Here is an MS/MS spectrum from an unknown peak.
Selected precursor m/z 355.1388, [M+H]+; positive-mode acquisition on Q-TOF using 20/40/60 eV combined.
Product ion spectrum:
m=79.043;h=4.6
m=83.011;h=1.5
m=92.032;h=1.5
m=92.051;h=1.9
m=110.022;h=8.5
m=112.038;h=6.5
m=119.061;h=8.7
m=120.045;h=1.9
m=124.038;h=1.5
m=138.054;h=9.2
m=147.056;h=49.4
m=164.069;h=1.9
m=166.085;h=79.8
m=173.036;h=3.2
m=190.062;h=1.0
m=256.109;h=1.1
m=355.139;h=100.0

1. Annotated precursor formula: C16H18F3N4O2+
2. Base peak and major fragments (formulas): 173.036 C9H5N2O2+, 166.085 C7H11F3N+, 138.054 C5H7F3N+, 112.038 C3H5F3N+, 110.022 C3H3F3N+
3. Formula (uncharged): C16H17F3N4O2
4. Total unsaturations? 9
5. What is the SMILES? O=C(NC1CCN(CC(F)(F)F)CC1)c1cc(-c2ccncc2)on1
